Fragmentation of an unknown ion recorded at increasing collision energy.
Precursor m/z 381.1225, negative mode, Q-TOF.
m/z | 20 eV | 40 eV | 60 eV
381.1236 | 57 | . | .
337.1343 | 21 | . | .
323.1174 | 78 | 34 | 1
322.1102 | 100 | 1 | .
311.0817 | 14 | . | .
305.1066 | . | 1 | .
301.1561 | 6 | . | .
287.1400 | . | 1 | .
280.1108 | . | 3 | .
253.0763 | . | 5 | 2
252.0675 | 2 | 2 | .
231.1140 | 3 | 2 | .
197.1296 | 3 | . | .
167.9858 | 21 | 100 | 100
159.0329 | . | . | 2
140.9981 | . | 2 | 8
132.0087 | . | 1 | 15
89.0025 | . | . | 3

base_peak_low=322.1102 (C16H19ClN2O3-); base_peak_high=167.9858 (C7H3ClNO2-)
1. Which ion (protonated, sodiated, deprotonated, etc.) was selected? [M-H]-
2. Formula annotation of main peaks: 337.1343 C17H22ClN2O3-, 323.1174 C16H20ClN2O3-, 322.1102 C16H19ClN2O3-, 311.0817 C14H16ClN2O4-, 167.9858 C7H3ClNO2-, 132.0087 C7H2NO2-
3. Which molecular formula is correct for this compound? C18H23ClN2O5
4. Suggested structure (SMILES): CCCC(=O)N1CCCCC1C(=O)Nc1ccc(OCC(=O)O)c(Cl)c1
